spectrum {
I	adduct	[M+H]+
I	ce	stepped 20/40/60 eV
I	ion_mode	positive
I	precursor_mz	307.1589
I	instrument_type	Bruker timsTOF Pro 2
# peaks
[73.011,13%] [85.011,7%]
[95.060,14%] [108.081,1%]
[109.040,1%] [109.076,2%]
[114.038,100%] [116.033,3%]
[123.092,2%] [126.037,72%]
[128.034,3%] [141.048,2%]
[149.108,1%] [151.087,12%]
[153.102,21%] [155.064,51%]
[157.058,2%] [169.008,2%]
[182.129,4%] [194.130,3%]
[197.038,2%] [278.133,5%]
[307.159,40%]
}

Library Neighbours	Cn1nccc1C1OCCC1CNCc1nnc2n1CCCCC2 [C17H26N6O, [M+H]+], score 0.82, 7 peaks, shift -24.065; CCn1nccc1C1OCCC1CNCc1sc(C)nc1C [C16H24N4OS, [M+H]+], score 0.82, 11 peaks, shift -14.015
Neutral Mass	306.1514
Formula	C15H22N4OS
Fragments	155.064 C7H11N2S+; 126.037 C6H8NS+; 114.038 C5H8NS+
Groups	secondary amine, pyrazole, thiazole
Smiles	Cc1nc(C)c(CNCC2CCOC2c2cnn(C)c2)s1
